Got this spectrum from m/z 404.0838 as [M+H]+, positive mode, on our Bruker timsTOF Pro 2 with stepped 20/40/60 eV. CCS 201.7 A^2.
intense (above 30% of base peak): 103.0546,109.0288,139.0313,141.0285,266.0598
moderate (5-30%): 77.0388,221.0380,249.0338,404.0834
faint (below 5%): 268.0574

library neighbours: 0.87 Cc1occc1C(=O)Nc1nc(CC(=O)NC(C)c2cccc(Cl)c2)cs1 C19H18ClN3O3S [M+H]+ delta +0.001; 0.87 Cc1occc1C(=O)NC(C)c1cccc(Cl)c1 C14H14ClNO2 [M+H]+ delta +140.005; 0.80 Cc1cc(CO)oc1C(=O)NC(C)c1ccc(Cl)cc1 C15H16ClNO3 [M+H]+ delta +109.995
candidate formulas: C19H18ClN3O3S (+1.9 ppm), C17H23ClNO4PS (-2.2 ppm), C17H9F4N7O (-9.8 ppm); 203 CHNOPSFCl formulas within 10 ppm
formula: C19H18ClN3O3S
diagnostic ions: 77.0388 = phenyl
smiles: Cc1occc1C(=O)Nc1nc(CC(=O)NC(C)c2ccc(Cl)cc2)cs1
name: N-[4-({[1-(4-chlorophenyl)ethyl]carbamoyl}methyl)-1,3-thiazol-2-yl]-2-methylfuran-3-carboxamide
